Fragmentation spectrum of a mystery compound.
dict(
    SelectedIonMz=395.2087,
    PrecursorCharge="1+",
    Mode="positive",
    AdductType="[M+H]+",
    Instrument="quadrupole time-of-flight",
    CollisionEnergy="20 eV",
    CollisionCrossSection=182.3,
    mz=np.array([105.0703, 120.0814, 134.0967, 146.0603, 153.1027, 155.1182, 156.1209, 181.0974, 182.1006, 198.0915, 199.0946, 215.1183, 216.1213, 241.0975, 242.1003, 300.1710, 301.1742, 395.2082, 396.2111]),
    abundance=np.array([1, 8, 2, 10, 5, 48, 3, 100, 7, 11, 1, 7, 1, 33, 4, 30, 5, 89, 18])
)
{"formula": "C22H26N4O3", "smiles": "CN1CC2C(CCCN2C(=O)NCc2ccc(Cn3ccccc3=O)cc2)C1=O"}
